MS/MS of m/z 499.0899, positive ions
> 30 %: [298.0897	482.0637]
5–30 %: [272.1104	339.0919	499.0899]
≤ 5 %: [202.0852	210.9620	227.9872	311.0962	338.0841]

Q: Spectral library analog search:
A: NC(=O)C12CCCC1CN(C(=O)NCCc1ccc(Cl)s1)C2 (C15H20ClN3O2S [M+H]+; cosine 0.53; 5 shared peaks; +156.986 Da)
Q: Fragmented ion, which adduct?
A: [M+H]+
Q: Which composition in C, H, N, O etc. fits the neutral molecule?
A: C25H23ClN2O3S2
Q: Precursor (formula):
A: C25H24ClN2O3S2+
Q: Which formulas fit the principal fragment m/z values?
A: 482.0637 C25H21ClNO3S2+; 338.0841 C19H16NO3S+; 298.0897 C17H16NO2S+; 272.1104 C16H18NOS+; 227.9872 C9H7ClNO2S+; 210.9620 C9H4ClO2S+
Q: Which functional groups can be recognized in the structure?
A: lactam; aniline nitrogen; thioether; benzene ring; morpholine; thiophene; aryl chloride
Q: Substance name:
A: GNE-140
Q: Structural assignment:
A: O=C1NC(c2ccc(N3CCOCC3)cc2)(c2ccsc2)CC(O)=C1Sc1ccccc1Cl
Q: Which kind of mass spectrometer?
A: Orbitrap ID-X
Q: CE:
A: NCE 20%
